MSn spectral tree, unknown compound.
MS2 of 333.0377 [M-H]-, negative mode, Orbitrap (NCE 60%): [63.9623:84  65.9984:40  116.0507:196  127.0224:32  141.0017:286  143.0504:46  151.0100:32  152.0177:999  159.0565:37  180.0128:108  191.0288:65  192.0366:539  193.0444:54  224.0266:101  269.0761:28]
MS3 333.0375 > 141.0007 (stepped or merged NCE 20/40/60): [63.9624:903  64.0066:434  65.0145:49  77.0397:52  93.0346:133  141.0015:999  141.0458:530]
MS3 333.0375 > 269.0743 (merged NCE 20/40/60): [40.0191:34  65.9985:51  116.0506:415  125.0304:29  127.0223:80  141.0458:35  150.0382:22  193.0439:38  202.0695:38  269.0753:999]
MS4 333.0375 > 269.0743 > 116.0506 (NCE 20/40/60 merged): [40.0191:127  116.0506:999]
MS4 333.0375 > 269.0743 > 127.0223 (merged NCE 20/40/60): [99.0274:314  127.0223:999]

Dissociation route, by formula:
C15H13N2O3S2- -(C9H8N2OS)-> C6H5O2S-
- Neutral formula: C15H14N2O3S2
- Resolved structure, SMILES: Cc1sc2nc(CS(=O)(=O)c3ccccc3)[nH]c(=O)c2c1C
- Identify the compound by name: 5,6-dimethyl-2-[(phenylsulfonyl)methyl]thieno[2,3-d]pyrimidin-4(3H)-one
